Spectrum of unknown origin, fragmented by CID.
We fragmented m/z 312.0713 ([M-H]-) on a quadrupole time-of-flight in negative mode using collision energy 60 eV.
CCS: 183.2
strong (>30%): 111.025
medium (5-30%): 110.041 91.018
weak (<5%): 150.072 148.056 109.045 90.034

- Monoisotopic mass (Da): 313.0784
- Formula, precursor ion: C14H15FNO4S-
- Top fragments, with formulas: 150.072 C9H9FN-, 111.025 C6H4FO-, 91.018 C6H3O-
- The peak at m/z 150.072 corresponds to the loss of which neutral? C5H6O4S
- Which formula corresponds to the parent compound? C14H16FNO4S
- Unsaturation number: 7
- Groups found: carboxylic acid, amide, thioether, benzene ring, aryl fluoride
- Output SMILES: CC(Oc1cccc(F)c1)C(=O)NC1(C(=O)O)CCSC1
